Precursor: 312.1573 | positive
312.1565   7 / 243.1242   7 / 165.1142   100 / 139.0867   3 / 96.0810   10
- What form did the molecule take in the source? [M+H]+
- Calculate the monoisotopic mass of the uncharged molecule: 311.1495
- Deduce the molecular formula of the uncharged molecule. C15H17N7O
- Write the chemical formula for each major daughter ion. 243.1242 C13H15N4O+, 165.1142 C8H13N4+, 96.0810 C6H10N+
- functional_groups: tertiary amine, pyridine, pyrrolidine
- Proposed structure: n1ccccc1-c1noc(CN2CCCC2Cn2cncn2)n1
- Which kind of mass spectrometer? Bruker timsTOF Pro 2
- Which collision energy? 20 eV
- CCS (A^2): 163.9
